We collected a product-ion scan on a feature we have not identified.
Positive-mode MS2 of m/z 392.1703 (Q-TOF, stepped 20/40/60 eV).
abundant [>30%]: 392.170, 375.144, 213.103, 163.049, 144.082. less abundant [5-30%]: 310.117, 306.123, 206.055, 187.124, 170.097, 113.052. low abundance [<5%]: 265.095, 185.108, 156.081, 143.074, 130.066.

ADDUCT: [M+H]+
FORMULA: C19H20F3N5O
SMILES: Cn1cc(C(NC(=O)N2CCCn3c(cc4ccccc43)C2)C(F)(F)F)cn1
